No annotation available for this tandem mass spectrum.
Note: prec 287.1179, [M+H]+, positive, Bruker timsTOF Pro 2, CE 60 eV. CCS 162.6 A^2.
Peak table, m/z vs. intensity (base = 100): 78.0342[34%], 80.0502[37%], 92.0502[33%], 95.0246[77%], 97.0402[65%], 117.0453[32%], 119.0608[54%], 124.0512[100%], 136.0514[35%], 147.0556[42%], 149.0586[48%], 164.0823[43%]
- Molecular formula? C11H18N4O3S
- Annotation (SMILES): CCCOc1nccnc1N1CCC(S(N)(=O)=O)C1
- What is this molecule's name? 1-(3-propoxypyrazin-2-yl)pyrrolidine-3-sulfonamide
